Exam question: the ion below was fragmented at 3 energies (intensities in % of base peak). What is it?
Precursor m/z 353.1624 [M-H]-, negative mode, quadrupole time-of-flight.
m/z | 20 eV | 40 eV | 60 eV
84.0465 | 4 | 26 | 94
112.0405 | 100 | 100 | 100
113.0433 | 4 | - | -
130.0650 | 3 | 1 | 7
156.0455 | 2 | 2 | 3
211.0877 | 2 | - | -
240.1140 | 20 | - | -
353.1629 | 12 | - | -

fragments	240.1140 C14H14N3O-; 112.0405 C5H6NO2-; 84.0465 C4H6NO-
formula	C19H22N4O3
smiles	C1C(C(=O)NC)CC(=O)N1C1CN(C(=O)Cc2ccccc2CC#N)C1
